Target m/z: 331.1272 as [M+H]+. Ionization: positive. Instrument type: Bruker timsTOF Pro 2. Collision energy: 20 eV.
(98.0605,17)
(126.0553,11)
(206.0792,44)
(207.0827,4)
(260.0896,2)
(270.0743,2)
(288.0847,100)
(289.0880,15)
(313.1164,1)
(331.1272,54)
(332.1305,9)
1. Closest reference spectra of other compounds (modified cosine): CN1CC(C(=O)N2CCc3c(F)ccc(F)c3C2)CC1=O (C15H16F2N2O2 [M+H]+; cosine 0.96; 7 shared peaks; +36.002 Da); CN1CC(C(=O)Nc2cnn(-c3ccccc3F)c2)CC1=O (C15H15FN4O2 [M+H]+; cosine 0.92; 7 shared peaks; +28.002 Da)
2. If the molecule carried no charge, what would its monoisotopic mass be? 330.1191
3. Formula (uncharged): C15H17F3N2O3
4. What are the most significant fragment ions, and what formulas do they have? 288.0847 C13H13F3NO3+, 206.0792 C9H11F3NO+, 98.0605 C5H8NO+
5. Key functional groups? amide; lactam; benzene ring; trifluoromethyl
6. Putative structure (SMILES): c1(C)ccc(NC(=O)C2CC(=O)N(C)C2)c(OCC(F)(F)F)c1
